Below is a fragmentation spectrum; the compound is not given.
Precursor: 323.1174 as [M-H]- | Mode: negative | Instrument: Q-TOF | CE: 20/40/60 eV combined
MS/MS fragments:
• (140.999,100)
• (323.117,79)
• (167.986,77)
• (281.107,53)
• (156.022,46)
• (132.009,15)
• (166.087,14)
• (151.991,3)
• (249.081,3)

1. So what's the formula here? C16H21ClN2O3
2. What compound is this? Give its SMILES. COc1ccc(Cl)cc1NC(=O)C(NC(C)=O)C1CCCC1
